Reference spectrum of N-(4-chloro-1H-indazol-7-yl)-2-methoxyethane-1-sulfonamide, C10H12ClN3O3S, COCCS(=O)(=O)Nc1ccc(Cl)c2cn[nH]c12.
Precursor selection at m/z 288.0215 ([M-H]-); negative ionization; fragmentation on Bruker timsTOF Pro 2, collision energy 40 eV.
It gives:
63.9635/0.04 (O2S-), 90.9865/0.22 (C2H3O2S-), 102.0229/0.03, 130.0418/0.04 (C7H4N3-), 146.0367/0.09, 165.0102/1.00, 166.0176/0.41 (C7H5ClN3-), 192.0337/0.03, 255.9951/0.04 (C9H7ClN3O2S-)
CCS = 158.4
